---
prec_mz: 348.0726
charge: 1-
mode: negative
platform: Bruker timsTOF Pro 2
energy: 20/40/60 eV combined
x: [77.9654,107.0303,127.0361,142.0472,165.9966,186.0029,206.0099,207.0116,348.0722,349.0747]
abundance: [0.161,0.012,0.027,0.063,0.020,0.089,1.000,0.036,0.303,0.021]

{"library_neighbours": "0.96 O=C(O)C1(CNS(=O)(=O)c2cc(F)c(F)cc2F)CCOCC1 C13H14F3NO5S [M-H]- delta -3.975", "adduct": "[M-H]-", "neutral_mass": "349.0796", "candidate_formulas": "C14H17F2NO5S (+0.9 ppm), C11H15F4NO7 (+4.0 ppm), C8H15F4N7S2 (+9.2 ppm); 96 CHNOPSFCl formulas within 10 ppm", "formula": "C14H17F2NO5S", "smiles": "c1cc(S(=O)(=O)NCC2(C(=O)O)CCOCC2)c(F)c(F)c1C"}
